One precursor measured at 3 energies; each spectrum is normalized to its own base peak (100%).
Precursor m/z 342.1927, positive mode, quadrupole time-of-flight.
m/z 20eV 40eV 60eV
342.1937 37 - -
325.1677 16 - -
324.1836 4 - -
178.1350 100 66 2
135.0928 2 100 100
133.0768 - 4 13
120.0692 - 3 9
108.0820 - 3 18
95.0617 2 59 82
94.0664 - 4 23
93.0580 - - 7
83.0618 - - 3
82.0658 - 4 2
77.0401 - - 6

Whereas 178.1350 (C10H16N3+) is the most intense fragment under gentle conditions, 135.0928 (C8H11N2+) prevails under harsh ones.
1. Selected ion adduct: [M+H]+
2. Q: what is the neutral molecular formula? C18H23N5O2
3. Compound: 2-(2-{3-[(1-methyl-1H-pyrazol-4-yl)methyl]pyrrolidin-1-yl}acetamido)benzamide
4. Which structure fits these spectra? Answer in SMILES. Cn1cc(CC2CCN(CC(=O)Nc3ccccc3C(N)=O)C2)cn1
